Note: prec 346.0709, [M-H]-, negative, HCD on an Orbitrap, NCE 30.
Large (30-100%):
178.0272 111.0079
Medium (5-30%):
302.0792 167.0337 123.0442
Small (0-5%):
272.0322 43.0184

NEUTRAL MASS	347.0781
FORMULA	C15H13F4NO4
FRAGMENTS	272.0322 C15H5F3NO-
GROUPS	carboxylic acid, amide, benzene ring, trifluoromethyl, aryl fluoride
SMILES	FC(F)(F)c1cc(NC(=O)C2C3CCC(O3)C2C(=O)O)ccc1F
